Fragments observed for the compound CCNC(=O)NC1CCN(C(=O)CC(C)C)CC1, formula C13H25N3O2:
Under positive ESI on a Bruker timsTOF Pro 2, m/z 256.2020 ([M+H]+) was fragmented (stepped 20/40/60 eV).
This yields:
TALL, over 30%:
84.081 [C5H10N+]; 101.108 [C5H13N2+]; 127.088 [C6H11N2O+]; 185.166 [C10H21N2O+]; 211.144 [C11H19N2O2+]
MEDIUM, 5 to 30%:
168.139 [C10H18NO+]; 172.145 [C8H18N3O+]; 256.203 [C13H26N3O2+]
SHORT, up to 5%:
82.065 [C5H8N+]; 85.065 [C5H9O+]
CCS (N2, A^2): 161.4
